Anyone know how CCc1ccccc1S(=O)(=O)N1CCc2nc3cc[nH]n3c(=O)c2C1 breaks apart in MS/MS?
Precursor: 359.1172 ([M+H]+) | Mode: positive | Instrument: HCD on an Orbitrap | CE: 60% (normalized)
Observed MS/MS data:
- large (above 30% of base peak): 105.0695 [C8H9+] / 161.0580 [C8H7N3O+] / 162.0659 [C8H8N3O+]
- medium (5-30%): 79.0538 [C6H7+] / 120.0553 [C6H6N3+] / 134.0709 [C7H8N3+] / 135.0787 [C7H9N3+] / 163.0737 [C8H9N3O+] / 189.0769 [C9H9N4O+]
- small (below 5%): 69.0443 / 103.0539 [C8H7+] / 107.0600 / 146.0710 [C8H8N3+] / 174.0661 [C9H8N3O+] / 190.0844 [C9H10N4O+]
